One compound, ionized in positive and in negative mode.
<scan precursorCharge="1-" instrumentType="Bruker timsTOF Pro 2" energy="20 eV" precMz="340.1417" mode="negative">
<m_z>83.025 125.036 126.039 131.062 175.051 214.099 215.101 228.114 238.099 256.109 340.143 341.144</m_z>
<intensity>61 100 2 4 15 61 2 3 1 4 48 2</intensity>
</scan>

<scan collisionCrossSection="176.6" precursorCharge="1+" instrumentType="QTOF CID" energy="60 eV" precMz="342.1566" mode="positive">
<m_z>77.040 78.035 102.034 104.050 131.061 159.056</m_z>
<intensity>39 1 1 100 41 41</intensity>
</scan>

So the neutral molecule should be 341.1490 from 340.1417 as [M-H]-, 341.1493 from 342.1566 as [M+H]+.
Formula	C17H19N5O3
Fragments	from the [M+H]+ precursor, 159.056 C9H7N2O+, 131.061 C8H7N2+, 77.040 C6H5+
Smiles	C1(C)CN(C(=O)c2cc(C)cc3c[nH]nc23)CC(c2nnc(C)o2)O1
